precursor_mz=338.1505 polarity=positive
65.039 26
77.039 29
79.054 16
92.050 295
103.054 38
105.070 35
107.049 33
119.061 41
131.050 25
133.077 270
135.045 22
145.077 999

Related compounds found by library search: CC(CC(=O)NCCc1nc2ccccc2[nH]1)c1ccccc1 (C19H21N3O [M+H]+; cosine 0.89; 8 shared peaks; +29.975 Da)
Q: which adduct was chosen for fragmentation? [M+H]+
Molecular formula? C19H19N3O3
Annotate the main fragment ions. 145.077 C9H9N2+, 133.077 C8H9N2+, 119.061 C7H7N2+, 105.070 C8H9+, 103.054 C8H7+
Tentative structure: O=C(CCc1ccc(C(=O)O)cc1)NCCc1nc2ccccc2[nH]1
Instrument: Bruker timsTOF Pro 2
CE: 60 eV
CCS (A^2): 168.2
